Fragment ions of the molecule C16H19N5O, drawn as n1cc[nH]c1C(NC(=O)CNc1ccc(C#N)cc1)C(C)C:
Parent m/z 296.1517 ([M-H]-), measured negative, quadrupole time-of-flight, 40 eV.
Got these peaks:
(174.0670, 981) <C9H8N3O->,(157.0394, 145) <C9H5N2O->,(156.0572, 87) <C9H6N3->,(138.1034, 47) <C7H12N3->,(131.0609, 545) <C8H7N2->,(117.0459, 66) <C7H5N2->,(116.0361, 59) <C7H4N2->,(104.0503, 32) <C7H6N->,(102.0352, 999) <C7H4N->
Collision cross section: 176.9
